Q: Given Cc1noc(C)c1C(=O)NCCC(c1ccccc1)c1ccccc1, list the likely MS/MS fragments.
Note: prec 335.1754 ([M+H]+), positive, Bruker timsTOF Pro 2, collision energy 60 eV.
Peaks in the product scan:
mz 65.039 intens 2
mz 82.029 intens 79
mz 91.055 intens 80
mz 115.055 intens 100
mz 117.070 intens 67
mz 124.040 intens 13
mz 128.063 intens 3
mz 151.055 intens 2
mz 152.063 intens 31
mz 165.070 intens 29
mz 167.085 intens 16
Ion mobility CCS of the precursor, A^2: 181.4
